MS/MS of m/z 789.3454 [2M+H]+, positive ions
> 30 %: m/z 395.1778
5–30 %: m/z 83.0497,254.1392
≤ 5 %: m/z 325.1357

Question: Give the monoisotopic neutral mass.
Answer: 394.1704
Question: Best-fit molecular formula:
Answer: C20H24F2N2O4
Question: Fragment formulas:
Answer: 395.1778 C20H25F2N2O4+, 325.1357 C16H19F2N2O3+, 254.1392 C13H20NO4+, 83.0497 C5H7O+
Question: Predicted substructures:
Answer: amide, lactam, benzene ring, morpholine, aryl fluoride
Question: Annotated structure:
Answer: CCC1CN(C(=O)C2CC(=O)N(c3cc(F)cc(F)c3)C2)CC2(CCOC2)O1
Question: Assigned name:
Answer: 1-(3,5-difluorophenyl)-4-{7-ethyl-2,6-dioxa-9-azaspiro[4.5]decane-9-carbonyl}pyrrolidin-2-one
Question: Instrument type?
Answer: Bruker timsTOF Pro 2
Question: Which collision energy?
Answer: 40 eV
Question: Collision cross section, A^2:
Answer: 273.1
